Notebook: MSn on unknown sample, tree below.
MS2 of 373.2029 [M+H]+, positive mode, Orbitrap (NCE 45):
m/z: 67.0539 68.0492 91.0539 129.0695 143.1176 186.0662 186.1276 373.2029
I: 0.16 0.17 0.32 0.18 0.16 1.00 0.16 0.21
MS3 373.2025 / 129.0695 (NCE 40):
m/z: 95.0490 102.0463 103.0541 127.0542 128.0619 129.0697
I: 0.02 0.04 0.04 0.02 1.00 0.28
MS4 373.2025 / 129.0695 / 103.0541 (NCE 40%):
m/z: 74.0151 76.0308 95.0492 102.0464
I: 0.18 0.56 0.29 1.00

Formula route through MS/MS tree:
C23H25N4O+, minus C13H16N4O gives C10H9+, minus C2H2 gives C8H7+
1. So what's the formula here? C23H24N4O
2. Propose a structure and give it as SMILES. Cc1nc(-c2ccc(C(=O)N3C4CCC3CC(c3ccccc3)C4)cc2)n[nH]1
3. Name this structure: (1R,3R,5S)-8-[4-(5-methyl-4H-1,2,4-triazol-3-yl)benzoyl]-3-phenyl-8-azabicyclo[3.2.1]octane
